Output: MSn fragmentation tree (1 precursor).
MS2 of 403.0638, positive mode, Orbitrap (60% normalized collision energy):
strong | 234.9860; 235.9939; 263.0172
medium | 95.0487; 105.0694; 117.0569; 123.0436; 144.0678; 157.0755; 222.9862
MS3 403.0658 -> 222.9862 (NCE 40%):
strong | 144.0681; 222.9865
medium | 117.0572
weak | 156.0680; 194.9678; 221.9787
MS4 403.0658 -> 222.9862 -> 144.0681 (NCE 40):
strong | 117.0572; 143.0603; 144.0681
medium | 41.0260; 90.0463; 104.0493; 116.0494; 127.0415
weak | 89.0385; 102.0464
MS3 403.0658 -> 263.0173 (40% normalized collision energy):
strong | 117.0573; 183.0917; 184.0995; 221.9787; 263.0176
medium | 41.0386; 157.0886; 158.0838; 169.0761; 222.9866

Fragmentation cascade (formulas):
C19H20BrN2O3+ -(C10H12O3)-> C9H8BrN2+ -(Br)-> C9H8N2+
C19H20BrN2O3+ -(C7H8O3)-> C12H12BrN2+
1. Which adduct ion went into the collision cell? [M+H]+
2. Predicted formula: C19H19BrN2O3
3. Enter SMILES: COc1ccc(OCC(O)Cn2cnc(-c3ccc(Br)cc3)c2)cc1
4. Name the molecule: 1-[4-(4-Bromo-phenyl)-imidazol-1-yl]-3-(4-methoxy-phenoxy)-propan-2-ol
